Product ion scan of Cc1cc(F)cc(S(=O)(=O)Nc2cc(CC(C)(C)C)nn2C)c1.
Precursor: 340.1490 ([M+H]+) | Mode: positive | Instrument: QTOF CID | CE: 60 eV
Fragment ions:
minor (0-5%) at m/z 82.0535 [C4H6N2+], 93.0452 [C5H5N2+], 96.0563.
intermediate (5-30%) at m/z 83.0613 [C4H7N2+], 109.0642.
dominant (30-100%) at m/z 110.0719, 166.1346.
